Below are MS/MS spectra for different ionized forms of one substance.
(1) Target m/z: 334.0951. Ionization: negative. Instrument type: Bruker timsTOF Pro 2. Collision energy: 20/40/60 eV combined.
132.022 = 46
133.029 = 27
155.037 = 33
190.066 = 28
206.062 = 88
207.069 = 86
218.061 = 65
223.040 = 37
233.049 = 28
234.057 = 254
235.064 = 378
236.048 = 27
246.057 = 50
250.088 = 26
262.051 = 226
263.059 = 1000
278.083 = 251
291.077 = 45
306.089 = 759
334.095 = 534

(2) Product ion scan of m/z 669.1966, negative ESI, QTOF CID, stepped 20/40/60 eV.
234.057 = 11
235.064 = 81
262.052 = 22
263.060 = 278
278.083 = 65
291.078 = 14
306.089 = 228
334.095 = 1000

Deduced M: 335.1024 from 334.0951 as [M-H]-, 335.1019 from 669.1966 as [2M-H]-.
Top-ranked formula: C17H13N5O3. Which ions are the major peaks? from the [2M-H]- precursor, 334.095 C17H12N5O3-. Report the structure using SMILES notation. COc1ccc2occ(C(=O)Nc3cccc(-c4nnn[nH]4)c3)c2c1. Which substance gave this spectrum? 5-methoxy-N-[3-(1H-1,2,3,4-tetrazol-5-yl)phenyl]-1-benzofuran-3-carboxamide.
